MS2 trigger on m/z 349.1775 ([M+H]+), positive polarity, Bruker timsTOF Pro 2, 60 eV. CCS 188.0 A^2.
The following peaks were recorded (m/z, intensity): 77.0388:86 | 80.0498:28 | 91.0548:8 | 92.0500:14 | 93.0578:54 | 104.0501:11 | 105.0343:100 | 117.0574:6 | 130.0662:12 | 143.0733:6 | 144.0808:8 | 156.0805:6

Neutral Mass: 348.1699
Precursor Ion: C19H21N6O+
Fragments: 105.0343 C7H5O+, 93.0578 C6H7N+, 77.0388 C6H5+
Diagnostic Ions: 105.0343 = benzoyl, 77.0388 = phenyl
Formula: C19H20N6O
Rdbe: 13
Groups: amide, benzene ring, pyridine
Smiles: O=C(NC1(c2nnn(Cc3ccncc3)n2)CCCC1)c1ccccc1
